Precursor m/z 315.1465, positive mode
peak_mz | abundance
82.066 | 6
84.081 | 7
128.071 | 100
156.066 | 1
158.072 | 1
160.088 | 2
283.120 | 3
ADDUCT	[M+H]+
NEUTRAL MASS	314.1379
FORMULA	C16H18N4O3
GROUPS	amide, methoxy, carbamate, benzene ring, pyrrolidine, pyrazole
NAME	methyl 2-{[4-(1H-pyrazol-3-yl)phenyl]carbamoyl}pyrrolidine-1-carboxylate
SMILES	C1CC(C(=O)Nc2ccc(-c3cc[nH]n3)cc2)N(C(=O)OC)C1
INSTRUMENT	Bruker timsTOF Pro 2
COLLISION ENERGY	20/40/60 eV combined
